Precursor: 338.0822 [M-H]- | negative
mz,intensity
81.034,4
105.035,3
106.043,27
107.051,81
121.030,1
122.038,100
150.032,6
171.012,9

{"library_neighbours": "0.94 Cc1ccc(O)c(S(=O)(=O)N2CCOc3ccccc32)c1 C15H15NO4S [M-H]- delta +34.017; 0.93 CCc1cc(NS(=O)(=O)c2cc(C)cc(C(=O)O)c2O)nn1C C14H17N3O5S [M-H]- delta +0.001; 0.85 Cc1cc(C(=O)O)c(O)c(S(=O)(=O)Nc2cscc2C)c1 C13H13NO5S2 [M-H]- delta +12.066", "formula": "C14H17N3O5S", "fragments": "171.012 C7H7O3S-, 107.051 C7H7O-, 106.043 C5H4N3-, 105.035 C7H5O-", "smiles": "Cc1cc(C(=O)O)c(O)c(S(=O)(=O)Nc2ccn(C(C)C)n2)c1", "name": "2-hydroxy-5-methyl-3-{[1-(propan-2-yl)-1H-pyrazol-3-yl]sulfamoyl}benzoic acid", "instrument": "Bruker timsTOF Pro 2", "collision_energy": "60 eV", "ccs": "174.0"}
